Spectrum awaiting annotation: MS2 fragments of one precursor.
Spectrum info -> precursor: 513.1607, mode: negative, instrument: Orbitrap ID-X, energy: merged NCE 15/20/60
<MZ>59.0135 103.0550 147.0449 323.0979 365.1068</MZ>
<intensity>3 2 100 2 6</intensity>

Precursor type [M-H]-; M(neutral) = 513.1607 + 1.0073 = 514.1680 Da.
Mass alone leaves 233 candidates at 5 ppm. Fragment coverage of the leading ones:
C28H23F5N2O2 0.0 ppm, 100%
C29H32Cl2O4 +0.4 ppm, 100%
C23H30O13 -1.3 ppm, 100%
Parsimony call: C23H30O13 (-1.3 ppm, RDBE 9) beats C29H32Cl2O4, which covers the fragments equally but needs more heteroatom kinds.
Given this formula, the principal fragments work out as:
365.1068 C14H21O11-, loss of C9H8O2
147.0449 C9H7O2-, loss of C14H22O11
59.0135 C2H3O2-, loss of C21H26O11; acetate or sugar cross-ring ion
For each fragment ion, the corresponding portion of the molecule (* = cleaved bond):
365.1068 *C1C(CO)OC(CO)(OC2OC(COC(C)=O)C(O)C(O)C2O)C1O
147.0449 *OC(=O)C=Cc1ccccc1
59.0135 *OC(C)=O
Q: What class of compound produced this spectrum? Cinnamic acid esters
Formula C23H30O13 - structure CC(=O)OCC1OC(OC2(CO)OC(CO)C(OC(=O)C=Cc3ccccc3)C2O)C(O)C(O)C1O.
